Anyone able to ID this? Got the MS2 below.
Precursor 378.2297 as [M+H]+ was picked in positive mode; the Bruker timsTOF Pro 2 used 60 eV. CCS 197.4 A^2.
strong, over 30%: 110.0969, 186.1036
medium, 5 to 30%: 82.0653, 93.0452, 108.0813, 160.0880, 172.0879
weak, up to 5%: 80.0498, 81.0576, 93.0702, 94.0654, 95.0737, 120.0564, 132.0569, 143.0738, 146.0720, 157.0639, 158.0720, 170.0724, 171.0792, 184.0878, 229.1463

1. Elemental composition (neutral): C22H27N5O
2. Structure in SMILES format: Cc1ccc(NC(=O)C(C)N2CCC(c3nnc4ccccn34)CC2)c(C)c1
3. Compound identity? N-(2,4-dimethylphenyl)-2-(4-{[1,2,4]triazolo[4,3-a]pyridin-3-yl}piperidin-1-yl)propanamide
